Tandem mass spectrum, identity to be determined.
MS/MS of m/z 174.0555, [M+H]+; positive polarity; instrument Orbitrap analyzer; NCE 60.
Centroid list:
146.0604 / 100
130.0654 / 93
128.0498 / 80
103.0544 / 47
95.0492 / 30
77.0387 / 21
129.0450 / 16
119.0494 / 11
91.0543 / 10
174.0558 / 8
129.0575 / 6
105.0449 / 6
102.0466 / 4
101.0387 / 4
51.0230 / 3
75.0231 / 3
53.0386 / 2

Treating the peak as [M+H]+ leaves a neutral of 174.0555 - 1.0073 = 173.0482 Da.
A 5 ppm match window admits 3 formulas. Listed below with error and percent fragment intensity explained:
C5H10F3NS -2.2 ppm, 0%
C10H7NO2 +3.1 ppm, 95%
C7H8FNO3 -3.5 ppm, 15%
Checked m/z 129.0575 again - fits C9H7N+ under C10H7NO2, nothing fits under C7H8FNO3.
best_formula=C10H7NO2 ppm_error=+3.1 rdbe=8
Assigned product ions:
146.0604 C9H8NO+, loss of carbon monoxide (CO)
130.0654 C9H8N+, loss of carbon dioxide (CO2)
129.0575 C9H7N+, loss of CHO2
128.0498 C9H6N+, loss of formic acid (or H2O + CO) (CH2O2)
77.0387 C6H5+, loss of C4H3NO2; phenyl
Candidate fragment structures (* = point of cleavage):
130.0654 *c1cnc2ccccc2c1
129.0575 *c1cnc2ccccc2c1
128.0498 *c1cnc2ccccc2c1
Structural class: Organoheterocyclic compounds / Quinolines and derivatives
It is Quinoline-3-carboxylic acid, C10H7NO2; SMILES string c1ccc2ncc(C(=O)O)cc2c1.
